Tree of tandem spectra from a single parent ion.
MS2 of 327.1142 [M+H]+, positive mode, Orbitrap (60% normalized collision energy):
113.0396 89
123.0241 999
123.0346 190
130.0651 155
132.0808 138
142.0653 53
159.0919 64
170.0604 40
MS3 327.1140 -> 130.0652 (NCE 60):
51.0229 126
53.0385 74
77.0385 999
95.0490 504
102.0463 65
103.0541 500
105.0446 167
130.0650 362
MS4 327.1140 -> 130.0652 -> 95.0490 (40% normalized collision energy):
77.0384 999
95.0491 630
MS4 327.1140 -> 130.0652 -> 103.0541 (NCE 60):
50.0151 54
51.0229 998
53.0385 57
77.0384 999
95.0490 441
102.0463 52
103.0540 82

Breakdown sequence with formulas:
C18H16FN2O3+ -(C9H8FNO3)-> C9H8N+ -(CHN)-> C8H7+
FORMULA: C18H15FN2O3
NAME: 2-[(4-fluorobenzoyl)amino]-3-(1H-indol-3-yl)propanoic acid
SMILES: O=C(NC(Cc1c[nH]c2ccccc12)C(=O)O)c1ccc(F)cc1
